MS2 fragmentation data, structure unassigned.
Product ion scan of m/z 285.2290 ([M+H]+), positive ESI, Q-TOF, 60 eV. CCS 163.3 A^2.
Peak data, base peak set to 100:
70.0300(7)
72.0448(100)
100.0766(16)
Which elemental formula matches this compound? C14H28N4O2
Write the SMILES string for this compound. CCN(CC)C(=O)N1CCN(C(=O)N(CC)CC)CC1
